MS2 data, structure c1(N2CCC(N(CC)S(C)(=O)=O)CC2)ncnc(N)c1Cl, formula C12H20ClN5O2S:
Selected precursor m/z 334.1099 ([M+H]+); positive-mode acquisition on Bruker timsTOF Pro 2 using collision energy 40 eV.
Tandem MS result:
m/z|Relative [%]
240.1016|100
220.1562|87
157.0279|66
171.0435|27
163.0983|22
175.0981|20
149.0827|18
137.0826|16
211.0751|15
183.0438|13
226.0860|11
334.1112|9
